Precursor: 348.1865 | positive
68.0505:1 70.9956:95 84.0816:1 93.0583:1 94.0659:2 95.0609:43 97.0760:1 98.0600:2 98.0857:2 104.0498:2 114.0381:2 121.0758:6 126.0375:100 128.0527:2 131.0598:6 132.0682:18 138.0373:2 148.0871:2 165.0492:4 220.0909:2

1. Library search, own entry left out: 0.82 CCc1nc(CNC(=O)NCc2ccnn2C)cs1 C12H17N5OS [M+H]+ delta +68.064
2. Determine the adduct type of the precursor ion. [M+H]+
3. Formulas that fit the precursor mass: C9H27ClFN9S (+2.7 ppm), C17H25N5OS (+3.6 ppm), C15H27FN3O3P (+5.2 ppm); 34 CHNOPSFCl formulas within 10 ppm
4. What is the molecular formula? C17H25N5OS
5. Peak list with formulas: 165.0492 C8H9N2S+; 126.0375 C6H8NS+; 121.0758 C7H9N2+; 95.0609 C5H7N2+
6. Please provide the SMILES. CCc1nc(CN2CCCN(C(=O)Cn3cc(C)cn3)CC2)cs1
7. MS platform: Bruker timsTOF Pro 2
8. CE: 60 eV
9. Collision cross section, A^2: 177.2
